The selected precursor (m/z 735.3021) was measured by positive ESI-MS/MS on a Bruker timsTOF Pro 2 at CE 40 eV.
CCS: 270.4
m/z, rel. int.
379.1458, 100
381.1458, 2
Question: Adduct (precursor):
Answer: [2M+Na]+
Question: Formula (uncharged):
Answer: C20H24N2O2S
